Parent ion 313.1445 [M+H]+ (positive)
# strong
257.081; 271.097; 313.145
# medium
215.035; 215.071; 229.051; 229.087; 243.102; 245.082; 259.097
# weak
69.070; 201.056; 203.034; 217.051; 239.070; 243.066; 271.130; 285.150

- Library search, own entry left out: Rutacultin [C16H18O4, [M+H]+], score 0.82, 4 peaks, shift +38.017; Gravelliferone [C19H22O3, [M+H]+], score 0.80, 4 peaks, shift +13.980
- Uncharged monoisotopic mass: 312.1362
- Possible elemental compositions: C16H21FO5 (-0.3 ppm), C19H20O4 (+3.4 ppm), C17H22F2OS (+4.1 ppm); 20 CHNOPSFCl formulas within 5 ppm
- Elemental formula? C19H20O4
- Formula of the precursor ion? C19H21O4+
- Peak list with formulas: 271.097 C16H15O4+; 257.081 C15H13O4+; 245.082 C14H13O4+; 229.087 C14H13O3+; 215.035 C12H7O4+
- Inferred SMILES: C=CC(C)(C)c1c2c(c(O)c3ccc(=O)oc13)C=CC(C)(C)O2
- Name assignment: nor-Dentatin
- Known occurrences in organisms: Clausena excavata, Citrus trifoliata, Paramignya monophylla and 8 more
- Which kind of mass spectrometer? Orbitrap ID-X
- CE: NCE 30%
